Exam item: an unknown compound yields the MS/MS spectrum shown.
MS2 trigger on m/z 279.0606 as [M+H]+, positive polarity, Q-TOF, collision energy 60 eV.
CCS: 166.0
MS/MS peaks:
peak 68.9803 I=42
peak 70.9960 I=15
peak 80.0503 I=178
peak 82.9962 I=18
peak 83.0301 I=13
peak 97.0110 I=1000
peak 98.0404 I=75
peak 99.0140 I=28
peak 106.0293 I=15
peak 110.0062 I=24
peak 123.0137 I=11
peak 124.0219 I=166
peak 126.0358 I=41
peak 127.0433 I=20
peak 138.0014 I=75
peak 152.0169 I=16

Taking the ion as [M+H]+, the neutral mass is 279.0606 - 1.0073 = 278.0533 Da.
There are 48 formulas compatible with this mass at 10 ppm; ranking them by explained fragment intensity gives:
C10H12F2N2O3S -1.2 ppm, 100%
C13H11FN2O2S +2.9 ppm, 100%
C8H12ClFN6S +5.9 ppm, 100%
No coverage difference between C13H11FN2O2S and C10H12F2N2O3S was observed; formula = C13H11FN2O2S (+2.9 ppm, RDBE 9).
Fragment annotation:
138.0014 C6H4NOS+, loss of C7H8FNO
126.0358 C6H5FNO+, loss of C7H7NOS
124.0219 C6H6NS+, loss of C7H6FNO2
98.0404 C5H5FN+, loss of C8H7NO2S
The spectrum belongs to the C13H11FN2O2S compound O=C(Nc1ccc(O)cc1F)c1scnc1C1CC1.
